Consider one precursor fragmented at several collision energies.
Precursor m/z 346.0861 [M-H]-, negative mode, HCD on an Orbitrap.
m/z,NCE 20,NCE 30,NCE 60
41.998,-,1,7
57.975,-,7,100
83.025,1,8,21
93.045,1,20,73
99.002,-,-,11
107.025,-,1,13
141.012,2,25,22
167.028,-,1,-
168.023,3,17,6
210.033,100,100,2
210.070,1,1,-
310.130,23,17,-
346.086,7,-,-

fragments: 210.033 C8H8N3O2S-; 168.023 C6H6N3OS-; 141.012 C5H5N2OS-; 99.002 C3H3N2S-
formula: C16H17N3O4S
smiles: COc1ccc2c(c1)OCCN(C(=O)c1csc(NC(C)=O)n1)C2
